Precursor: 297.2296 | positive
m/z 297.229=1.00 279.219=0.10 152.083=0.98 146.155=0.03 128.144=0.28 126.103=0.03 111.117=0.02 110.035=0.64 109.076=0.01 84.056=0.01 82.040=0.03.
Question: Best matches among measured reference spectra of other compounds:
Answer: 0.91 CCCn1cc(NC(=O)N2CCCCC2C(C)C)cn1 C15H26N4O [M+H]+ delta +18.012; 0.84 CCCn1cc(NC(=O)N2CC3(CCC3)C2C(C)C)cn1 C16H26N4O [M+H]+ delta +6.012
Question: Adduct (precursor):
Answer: [M+H]+
Question: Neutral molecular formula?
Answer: C15H28N4O2
Question: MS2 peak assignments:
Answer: 152.083 C7H10N3O+; 128.144 C8H18N+; 110.035 C4H4N3O+
Question: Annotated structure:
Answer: CCCn1cc(NC(=O)NCC(C)(O)CCC(C)C)cn1
Question: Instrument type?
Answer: Bruker timsTOF Pro 2
Question: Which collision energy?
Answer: 20/40/60 eV combined
